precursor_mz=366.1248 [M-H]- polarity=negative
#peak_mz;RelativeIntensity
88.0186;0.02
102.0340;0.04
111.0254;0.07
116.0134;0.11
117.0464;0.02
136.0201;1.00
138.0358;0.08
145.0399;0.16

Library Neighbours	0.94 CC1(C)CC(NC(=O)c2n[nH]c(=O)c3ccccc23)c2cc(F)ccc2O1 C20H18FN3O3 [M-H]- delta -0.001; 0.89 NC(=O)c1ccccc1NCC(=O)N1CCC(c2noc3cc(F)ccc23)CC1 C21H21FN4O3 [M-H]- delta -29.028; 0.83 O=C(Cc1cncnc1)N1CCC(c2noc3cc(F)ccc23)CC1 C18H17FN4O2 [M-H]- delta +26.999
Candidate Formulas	C20H18FN3O3 (-3.1 ppm), C12H20ClF2N7O2 (-3.9 ppm), C17H22ClN3O4 (+6.0 ppm), C12H23Cl2N7O2 (+8.3 ppm), C18H15F2N7 (-9.9 ppm); 89 CHNOPSFCl formulas within 10 ppm
Formula	C20H18FN3O3
Fragments	145.0399 C8H5N2O-; 138.0358 C7H5FNO-; 136.0201 C7H3FNO-; 116.0134 C7H2NO-; 111.0254 C6H4FO-; 102.0340 C7H4N-
Smiles	CC1(C)CC(NC(=O)c2n[nH]c(=O)c3ccccc23)c2ccc(F)cc2O1
Instrument	Bruker timsTOF Pro 2
Collision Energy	60 eV
Ccs	194.9
